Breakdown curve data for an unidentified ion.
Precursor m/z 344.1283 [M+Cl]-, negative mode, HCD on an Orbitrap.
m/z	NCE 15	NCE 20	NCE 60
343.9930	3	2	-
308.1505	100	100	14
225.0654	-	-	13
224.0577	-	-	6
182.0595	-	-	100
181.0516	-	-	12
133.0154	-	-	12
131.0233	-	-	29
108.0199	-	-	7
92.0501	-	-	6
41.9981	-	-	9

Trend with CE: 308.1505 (C17H18N5O-) dominant early, 182.0595 (C10H6N4-) dominant late.
Top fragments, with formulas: 308.1505 C17H18N5O-; 225.0654 C11H7N5O-; 182.0595 C10H6N4-; 181.0516 C10H5N4-; 133.0154 C5HN4O-; 131.0233 C5HN5-. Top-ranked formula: C17H19N5O. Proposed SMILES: c1ccc(Oc2nc(NC3CCCCC3)c3[nH]cnc3n2)cc1.
